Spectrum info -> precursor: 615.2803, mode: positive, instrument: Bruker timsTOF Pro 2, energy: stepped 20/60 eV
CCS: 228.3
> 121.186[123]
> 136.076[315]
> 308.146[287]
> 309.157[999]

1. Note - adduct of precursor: [2M+H]+
2. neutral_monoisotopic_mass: 307.1354
3. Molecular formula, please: C15H21N3O2S
4. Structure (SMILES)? CCn1cc(S(=O)(=O)N(C)c2cc(C)ccc2C)nc1C
